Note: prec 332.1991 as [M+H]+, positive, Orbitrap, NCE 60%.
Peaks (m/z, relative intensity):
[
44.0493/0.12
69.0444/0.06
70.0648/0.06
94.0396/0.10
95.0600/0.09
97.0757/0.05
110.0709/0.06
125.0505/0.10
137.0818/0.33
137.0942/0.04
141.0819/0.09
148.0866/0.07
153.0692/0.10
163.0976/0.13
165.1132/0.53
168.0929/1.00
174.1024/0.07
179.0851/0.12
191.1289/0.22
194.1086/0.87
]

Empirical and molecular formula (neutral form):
C16H22FN7
Top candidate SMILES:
CCNc1nccc(N2CCN(c3ncnc(CC)c3F)CC2)n1
